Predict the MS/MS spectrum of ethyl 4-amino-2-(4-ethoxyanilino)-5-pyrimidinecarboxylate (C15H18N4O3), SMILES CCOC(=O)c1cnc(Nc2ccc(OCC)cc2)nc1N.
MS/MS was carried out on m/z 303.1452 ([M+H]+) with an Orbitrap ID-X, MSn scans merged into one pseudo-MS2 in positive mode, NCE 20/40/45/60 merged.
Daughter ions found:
mz = { 65.0385,68.0130,94.0412,95.0239,108.0443,119.0365,133.0395,135.0552,163.0865,201.0770,212.0455,229.0721,229.1085,257.1033,275.1141,303.1454 };
intensity = { 10,25,2,41,6,6,9,9,21,3,8,5,4,50,41,100 };
